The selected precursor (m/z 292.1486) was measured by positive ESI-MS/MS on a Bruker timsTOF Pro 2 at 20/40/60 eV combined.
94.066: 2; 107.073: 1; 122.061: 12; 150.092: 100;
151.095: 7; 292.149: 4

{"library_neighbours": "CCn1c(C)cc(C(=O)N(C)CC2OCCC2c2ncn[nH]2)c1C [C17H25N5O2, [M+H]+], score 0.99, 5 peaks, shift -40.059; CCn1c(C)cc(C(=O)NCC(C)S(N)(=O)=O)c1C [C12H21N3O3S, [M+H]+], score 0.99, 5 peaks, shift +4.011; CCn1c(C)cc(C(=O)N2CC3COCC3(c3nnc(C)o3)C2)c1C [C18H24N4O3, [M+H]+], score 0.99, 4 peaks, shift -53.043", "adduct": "[M+H]+", "neutral_mass": "291.1405", "formula": "C15H21N3OS", "fragments": "150.092 C9H12NO+, 122.061 C7H8NO+", "groups": "amide; thiazole", "smiles": "CCc1nc(NC(=O)c2cc(C)n(CC)c2C)sc1C", "name": "1-ethyl-N-(4-ethyl-5-methyl-1,3-thiazol-2-yl)-2,5-dimethyl-1H-pyrrole-3-carboxamide"}
